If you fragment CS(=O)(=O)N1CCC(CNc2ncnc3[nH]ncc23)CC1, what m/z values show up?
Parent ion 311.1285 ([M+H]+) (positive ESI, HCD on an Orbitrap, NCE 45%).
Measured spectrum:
176.0740  100 = C7H14NO2S+
136.0617  40 = C5H6N5+
98.0963  39 = C6H12N+
69.0698  18 = C5H9+
96.0807  18 = C6H10N+
311.1287  14 = C12H19N6O2S+
108.0113  14 = C2H6NO2S+
122.0270  11 = C3H8NO2S+
